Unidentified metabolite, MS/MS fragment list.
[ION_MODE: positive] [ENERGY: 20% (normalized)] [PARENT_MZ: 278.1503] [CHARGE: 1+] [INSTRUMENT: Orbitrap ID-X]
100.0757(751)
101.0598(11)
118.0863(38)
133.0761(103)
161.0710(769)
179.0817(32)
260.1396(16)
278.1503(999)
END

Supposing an [M+H]+ ion, M works out to 278.1503 - 1.0073 = 277.1430 Da.
With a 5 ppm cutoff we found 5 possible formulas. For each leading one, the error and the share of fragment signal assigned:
C14H19N3O3 +1.4 ppm, 100%
C11H20FN3O4 -2.7 ppm, 46%
C9H20ClN7O +4.5 ppm, 46%
Chosen: C14H19N3O3. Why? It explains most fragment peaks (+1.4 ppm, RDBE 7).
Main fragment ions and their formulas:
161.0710 C9H9N2O+, loss of C5H11NO2
133.0761 C8H9N2+, loss of C6H11NO3
118.0863 C5H12NO2+, loss of C9H8N2O
100.0757 C5H10NO+, loss of C9H10N2O2
Proposed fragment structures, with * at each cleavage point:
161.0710 *C(=O)C1CCc2ncncc2C1
133.0761 *C1CCc2ncncc2C1
118.0863 *NCCCCC(=O)O
Record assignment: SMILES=O=C(O)CCCCNC(=O)C1CCc2ncncc2C1; formula=C14H19N3O3
Be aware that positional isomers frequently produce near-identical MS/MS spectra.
